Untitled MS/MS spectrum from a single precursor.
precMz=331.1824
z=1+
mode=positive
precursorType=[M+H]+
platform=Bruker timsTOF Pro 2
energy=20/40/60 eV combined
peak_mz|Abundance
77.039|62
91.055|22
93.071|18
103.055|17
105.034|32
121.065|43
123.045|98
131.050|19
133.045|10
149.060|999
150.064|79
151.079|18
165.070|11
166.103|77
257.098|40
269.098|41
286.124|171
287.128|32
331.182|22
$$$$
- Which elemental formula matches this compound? C19H23FN2O2
- Structure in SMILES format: CN(C)C(CNCc1ccc2c(c1)OCCO2)c1cccc(F)c1
- State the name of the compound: [(2,3-dihydro-1,4-benzodioxin-6-yl)methyl][2-(dimethylamino)-2-(3-fluorophenyl)ethyl]amine
